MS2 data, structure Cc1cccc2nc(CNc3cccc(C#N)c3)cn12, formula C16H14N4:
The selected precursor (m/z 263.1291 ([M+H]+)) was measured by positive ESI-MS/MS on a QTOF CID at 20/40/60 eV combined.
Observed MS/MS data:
145.077  1.00
119.061  0.16
92.050  0.08
117.047  0.07
263.130  0.02
